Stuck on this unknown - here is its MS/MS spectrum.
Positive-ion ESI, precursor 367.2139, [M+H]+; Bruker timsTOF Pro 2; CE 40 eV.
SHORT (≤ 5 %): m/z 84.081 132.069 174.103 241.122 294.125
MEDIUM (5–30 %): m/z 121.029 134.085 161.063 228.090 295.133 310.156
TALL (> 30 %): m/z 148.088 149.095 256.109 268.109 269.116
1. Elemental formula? C21H26N4O2
2. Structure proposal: N(Cc1ccnc(N2CCN(C)CC2)c1)C(=O)c1ccc(OCC=C)cc1
3. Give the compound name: N-{[2-(4-methylpiperazin-1-yl)pyridin-4-yl]methyl}-4-(prop-2-en-1-yloxy)benzamide
